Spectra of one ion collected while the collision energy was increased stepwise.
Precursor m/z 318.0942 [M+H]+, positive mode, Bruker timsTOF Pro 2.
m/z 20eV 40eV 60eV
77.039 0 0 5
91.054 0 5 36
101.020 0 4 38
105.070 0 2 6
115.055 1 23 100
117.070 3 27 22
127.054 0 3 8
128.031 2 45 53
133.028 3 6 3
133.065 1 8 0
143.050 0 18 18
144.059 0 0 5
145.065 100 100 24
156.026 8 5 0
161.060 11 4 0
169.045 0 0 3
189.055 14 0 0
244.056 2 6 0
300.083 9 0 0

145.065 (C10H9O+) rules the low-energy spectrum, and 115.055 (C9H7+) rules the high-energy one.
FORMULA: C17H13F2NO3
SMILES: CC1(C(=O)Nc2ccc(F)cc2F)Cc2ccccc2C(=O)O1
